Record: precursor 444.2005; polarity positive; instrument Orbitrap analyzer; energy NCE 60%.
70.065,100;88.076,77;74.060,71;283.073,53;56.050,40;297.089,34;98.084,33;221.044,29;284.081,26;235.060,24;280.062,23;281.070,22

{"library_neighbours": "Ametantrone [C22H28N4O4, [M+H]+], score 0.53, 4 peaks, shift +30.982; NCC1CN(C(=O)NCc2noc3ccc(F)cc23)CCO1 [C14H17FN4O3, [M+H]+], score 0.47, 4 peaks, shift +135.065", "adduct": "[M]+", "neutral_mass": "444.2009", "candidate_formulas": "C22H28N4O6 (+0.4 ppm), C19H32ClF3N2O4 (+1.8 ppm), C23H24N8O2 (-2.6 ppm); 80 CHNOPSFCl formulas within 5 ppm", "formula": "C22H28N4O6", "class": "Anthraquinones", "smiles": "O=C1c2c(O)ccc(O)c2C(=O)c2c(NCCNCCO)ccc(NCCNCCO)c21", "name": "mitoxantrone"}
